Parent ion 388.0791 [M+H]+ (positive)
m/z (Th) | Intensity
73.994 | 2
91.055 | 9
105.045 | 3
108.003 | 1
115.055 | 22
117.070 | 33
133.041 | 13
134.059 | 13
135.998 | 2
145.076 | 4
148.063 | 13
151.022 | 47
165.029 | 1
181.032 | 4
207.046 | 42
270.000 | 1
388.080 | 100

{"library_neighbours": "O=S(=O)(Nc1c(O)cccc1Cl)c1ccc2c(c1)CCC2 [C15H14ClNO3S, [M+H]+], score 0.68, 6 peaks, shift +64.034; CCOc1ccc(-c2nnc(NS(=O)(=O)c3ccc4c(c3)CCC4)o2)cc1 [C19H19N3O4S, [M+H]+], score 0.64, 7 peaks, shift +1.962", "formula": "C18H17N3O3S2", "fragments": "151.022 C8H7OS+; 117.070 C9H9+; 115.055 C9H7+", "smiles": "COc1ccc(-c2nnc(NS(=O)(=O)c3ccc4c(c3)CCC4)s2)cc1", "instrument": "Bruker timsTOF Pro 2", "collision_energy": "20/40/60 eV combined", "ccs": "195.6"}
